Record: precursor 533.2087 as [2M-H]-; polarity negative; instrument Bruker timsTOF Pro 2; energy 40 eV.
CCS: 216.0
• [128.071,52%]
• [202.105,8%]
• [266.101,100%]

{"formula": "C11H16F3NO3", "name": "1-(4,4,4-trifluoro-3-methylbutanoyl)piperidine-2-carboxylic acid", "smiles": "CC(CC(=O)N1CCCCC1C(=O)O)C(F)(F)F"}
